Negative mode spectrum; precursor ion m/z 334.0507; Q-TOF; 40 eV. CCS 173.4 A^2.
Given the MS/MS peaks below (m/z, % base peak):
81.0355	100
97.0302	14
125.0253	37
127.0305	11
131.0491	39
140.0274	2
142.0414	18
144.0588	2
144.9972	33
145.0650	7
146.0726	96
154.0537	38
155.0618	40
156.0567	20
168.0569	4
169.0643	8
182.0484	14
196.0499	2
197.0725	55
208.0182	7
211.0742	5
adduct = [M-H]-
formula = C14H13N3O5S
smiles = CNc1ccc(C#N)cc1NS(=O)(=O)c1cc(C(=O)O)oc1C
